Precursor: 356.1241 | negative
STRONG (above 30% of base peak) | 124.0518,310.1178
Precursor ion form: [M+HCOO]-
Formula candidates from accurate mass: C17H17N3O3 (-3.5 ppm), C15H16F3N3O (+4.3 ppm), C10H23ClN5O2P (-6.1 ppm), C11H23FN3O2PS (+8.5 ppm); 36 CHNOPSFCl formulas within 10 ppm
Which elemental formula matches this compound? C15H16F3N3O
Molecular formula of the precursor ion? C16H17F3N3O3-
Assign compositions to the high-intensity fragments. 310.1178 C15H15F3N3O-; 124.0518 C5H6N3O-
Identify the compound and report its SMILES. CC(Cc1ccccc1C(F)(F)F)NC(=O)Cc1ncc[nH]1
MS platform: Bruker timsTOF Pro 2
Collision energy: 20 eV
